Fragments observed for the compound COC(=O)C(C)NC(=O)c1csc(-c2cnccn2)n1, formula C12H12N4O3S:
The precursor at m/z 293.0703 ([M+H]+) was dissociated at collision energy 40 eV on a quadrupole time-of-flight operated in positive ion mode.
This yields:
79.0294 4
123.0016 3
135.0018 5
162.0127 27
189.0234 2
190.0076 100
192.0049 7
215.0383 3
